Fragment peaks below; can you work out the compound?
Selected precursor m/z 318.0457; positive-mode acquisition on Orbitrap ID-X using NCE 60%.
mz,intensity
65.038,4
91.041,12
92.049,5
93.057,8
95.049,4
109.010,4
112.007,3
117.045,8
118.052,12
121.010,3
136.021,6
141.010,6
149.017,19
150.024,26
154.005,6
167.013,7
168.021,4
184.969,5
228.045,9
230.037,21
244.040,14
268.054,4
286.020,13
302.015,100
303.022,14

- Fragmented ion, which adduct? [M+H]+
- MolecularFormula: C15H12ClN3OS
- Connectivity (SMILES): c1cccc(-n2c(-c3cc(Cl)ccc3OC)n[nH]c2=S)c1
- What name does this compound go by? 5-(5-chloro-2-methoxyphenyl)-4-phenyl-2,4-dihydro-3H-1,2,4-triazole-3-thione
